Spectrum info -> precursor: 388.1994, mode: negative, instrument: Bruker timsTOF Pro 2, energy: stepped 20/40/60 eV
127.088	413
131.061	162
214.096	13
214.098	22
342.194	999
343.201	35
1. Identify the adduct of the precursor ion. [M+HCOO]-
2. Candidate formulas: C18H25N5O2 (+1.1 ppm), C18H33NOS2 (+2.4 ppm), C10H26FN7O5 (+9.5 ppm); 28 CHNOPSFCl formulas within 10 ppm
3. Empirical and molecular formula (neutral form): C18H25N5O2
4. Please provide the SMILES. C(C)(=O)N1CCN(C(=O)NCCCn2c(C)nc3ccccc32)CC1
5. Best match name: 4-acetyl-N-[3-(2-methyl-1H-1,3-benzodiazol-1-yl)propyl]piperazine-1-carboxamide
